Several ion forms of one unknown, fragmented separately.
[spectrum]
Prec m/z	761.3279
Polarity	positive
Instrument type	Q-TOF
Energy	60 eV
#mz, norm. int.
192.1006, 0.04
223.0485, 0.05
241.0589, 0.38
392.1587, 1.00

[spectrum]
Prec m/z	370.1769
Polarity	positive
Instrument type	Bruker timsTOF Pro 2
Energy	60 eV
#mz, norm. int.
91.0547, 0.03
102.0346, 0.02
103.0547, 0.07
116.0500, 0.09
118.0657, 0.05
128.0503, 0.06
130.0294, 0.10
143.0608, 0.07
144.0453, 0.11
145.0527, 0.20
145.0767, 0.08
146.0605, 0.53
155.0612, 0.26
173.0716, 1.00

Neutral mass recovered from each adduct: 369.1693 from 761.3279 as [2M+Na]+; 369.1696 from 370.1769 as [M+H]+.
1. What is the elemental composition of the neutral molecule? C20H23N3O4
2. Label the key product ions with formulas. from the [M+H]+ precursor, 173.0716 C10H9N2O+; 155.0612 C10H7N2+; 145.0767 C9H9N2+; 144.0453 C9H6NO+; 130.0294 C8H4NO+
3. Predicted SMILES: Cc1nn(CC(=O)N2C(C(=O)O)CC3CCCCC32)c(=O)c2ccccc12
